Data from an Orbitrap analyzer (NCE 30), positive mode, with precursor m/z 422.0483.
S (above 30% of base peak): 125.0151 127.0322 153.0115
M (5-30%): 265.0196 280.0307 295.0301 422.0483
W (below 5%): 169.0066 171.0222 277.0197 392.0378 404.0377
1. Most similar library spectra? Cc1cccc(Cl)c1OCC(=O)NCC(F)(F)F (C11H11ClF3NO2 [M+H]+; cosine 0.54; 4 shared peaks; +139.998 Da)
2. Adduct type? [M+H]+
3. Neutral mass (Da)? 421.0419
4. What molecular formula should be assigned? C19H17Cl2N3O2S
5. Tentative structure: O=C(CSc1ncc(CO)n1Cc1ccc(Cl)cc1)Nc1cccc(Cl)c1
